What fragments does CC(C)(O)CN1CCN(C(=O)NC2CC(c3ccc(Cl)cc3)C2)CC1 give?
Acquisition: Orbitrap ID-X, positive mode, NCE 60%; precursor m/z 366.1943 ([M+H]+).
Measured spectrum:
S (> 30 %) at m/z 56.0493 [C3H6N+], 112.1117 [C7H14N+], 141.1384 [C8H17N2+].
M (5–30 %) at m/z 57.0697 [C4H9+], 70.0647 [C4H8N+], 84.0680 [C4H8N2+], 85.0757 [C4H9N2+], 86.0961 [C5H12N+], 98.0961 [C6H12N+], 130.0775 [C10H10+], 159.1487 [C8H19N2O+].
W (≤ 5 %) at m/z 129.0694 [C10H9+].
